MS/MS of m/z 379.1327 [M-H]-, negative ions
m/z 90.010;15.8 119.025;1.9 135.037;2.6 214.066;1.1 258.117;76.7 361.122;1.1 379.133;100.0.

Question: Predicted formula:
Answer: C19H17FN6O2
Question: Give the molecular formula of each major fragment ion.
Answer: 258.117 C13H13FN5-, 90.010 C4N3-
Question: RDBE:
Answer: 14
Question: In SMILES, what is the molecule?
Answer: N#Cc1c(CCCNC(=O)c2ncccc2O)nn(-c2ccc(F)cc2)c1N
Question: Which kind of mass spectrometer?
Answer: Bruker timsTOF Pro 2
Question: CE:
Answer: stepped 20/40/60 eV
Question: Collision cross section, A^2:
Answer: 184.4
